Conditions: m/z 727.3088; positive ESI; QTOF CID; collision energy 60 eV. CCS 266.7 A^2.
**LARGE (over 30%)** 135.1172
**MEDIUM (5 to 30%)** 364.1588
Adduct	[2M+H]+
Neutral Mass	363.1504
Formula	C19H25NO4S
Smiles	CS(=O)(=O)c1ccc(OCC(=O)NC23CC4CC(CC(C4)C2)C3)cc1
Name	N-(adamantan-1-yl)-2-(4-methanesulfonylphenoxy)acetamide
